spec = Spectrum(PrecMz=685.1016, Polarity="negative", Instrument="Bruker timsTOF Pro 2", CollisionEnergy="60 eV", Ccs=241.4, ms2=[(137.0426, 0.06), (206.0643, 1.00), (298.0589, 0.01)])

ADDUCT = [2M-H]-
FORMULA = C14H17NO5S2
SMILES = O=C(O)C1CS(=O)(=O)CCN1C(=O)c1csc2c1CCCC2
NAME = 1,1-dioxo-4-(4,5,6,7-tetrahydro-1-benzothiophene-3-carbonyl)-1lambda6-thiomorpholine-3-carboxylic acid
